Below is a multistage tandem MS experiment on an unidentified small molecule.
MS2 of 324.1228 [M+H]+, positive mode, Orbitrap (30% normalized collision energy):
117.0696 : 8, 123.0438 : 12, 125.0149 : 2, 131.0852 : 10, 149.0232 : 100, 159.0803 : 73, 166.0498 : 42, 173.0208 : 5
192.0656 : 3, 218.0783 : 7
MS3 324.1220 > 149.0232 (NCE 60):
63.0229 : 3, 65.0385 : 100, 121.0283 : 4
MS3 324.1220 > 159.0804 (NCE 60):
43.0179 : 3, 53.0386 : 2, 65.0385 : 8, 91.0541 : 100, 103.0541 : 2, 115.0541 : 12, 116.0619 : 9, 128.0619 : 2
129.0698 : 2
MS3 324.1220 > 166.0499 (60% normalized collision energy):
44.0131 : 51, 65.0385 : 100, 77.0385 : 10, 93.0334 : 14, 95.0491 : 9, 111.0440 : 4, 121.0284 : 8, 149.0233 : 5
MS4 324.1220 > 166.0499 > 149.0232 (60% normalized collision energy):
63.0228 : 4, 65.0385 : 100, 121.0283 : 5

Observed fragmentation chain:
C19H18NO4+ -(C11H13NO)-> C8H5O3+
C19H18NO4+ -(C8H7NO3)-> C11H11O+
C19H18NO4+ -(C11H10O)-> C8H8NO3+ -(H3N)-> C8H5O3+
formula	C19H17NO4
smiles	CC(Cc1cc2ccccc2o1)NC(=O)c1ccc2c(c1)OCO2
